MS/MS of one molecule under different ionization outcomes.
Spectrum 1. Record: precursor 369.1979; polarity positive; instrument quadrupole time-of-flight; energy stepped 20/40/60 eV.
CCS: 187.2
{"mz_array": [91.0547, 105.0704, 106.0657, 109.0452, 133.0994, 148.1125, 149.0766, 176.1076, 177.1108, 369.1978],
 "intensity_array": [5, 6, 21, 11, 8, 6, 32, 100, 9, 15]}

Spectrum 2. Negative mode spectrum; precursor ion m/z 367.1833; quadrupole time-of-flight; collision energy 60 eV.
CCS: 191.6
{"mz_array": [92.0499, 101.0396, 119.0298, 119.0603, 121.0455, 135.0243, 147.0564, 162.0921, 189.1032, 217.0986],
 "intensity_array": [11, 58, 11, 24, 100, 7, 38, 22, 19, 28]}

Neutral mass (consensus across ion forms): 368.1906 from 369.1979 as [M+H]+, 368.1906 from 367.1833 as [M-H]-
1. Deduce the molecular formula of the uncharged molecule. C22H25FN2O2
2. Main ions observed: from the [M-H]- precursor, 217.0986 C12H13N2O2-, 147.0564 C8H7N2O-, 121.0455 C8H6F-, 119.0603 C7H7N2-, 101.0396 C8H5-
3. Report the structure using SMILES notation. CC(C)C(=O)Nc1cccc(CNC(=O)C2(c3cccc(F)c3)CCC2)c1
4. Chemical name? 1-(3-fluorophenyl)-N-{[3-(2-methylpropanamido)phenyl]methyl}cyclobutane-1-carboxamide
